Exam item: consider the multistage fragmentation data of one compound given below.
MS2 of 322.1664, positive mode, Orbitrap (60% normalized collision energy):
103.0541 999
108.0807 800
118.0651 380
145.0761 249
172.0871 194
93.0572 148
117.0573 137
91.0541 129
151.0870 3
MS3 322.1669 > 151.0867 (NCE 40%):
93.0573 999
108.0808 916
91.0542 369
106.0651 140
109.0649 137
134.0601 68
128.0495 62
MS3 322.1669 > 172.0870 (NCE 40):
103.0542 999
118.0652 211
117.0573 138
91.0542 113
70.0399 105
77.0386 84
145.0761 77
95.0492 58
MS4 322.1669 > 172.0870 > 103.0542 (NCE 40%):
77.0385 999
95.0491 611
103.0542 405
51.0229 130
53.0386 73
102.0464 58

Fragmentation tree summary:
C18H20N5O+ -(C10H9N3)-> C8H11N2O+
C18H20N5O+ -(C8H10N2O)-> C10H10N3+ -(C2H3N3)-> C8H7+
Adduct	[M+H]+
Formula	C18H19N5O
Smiles	Cc1cccc(NC(=O)NC(Cn2nccn2)c2ccccc2)c1
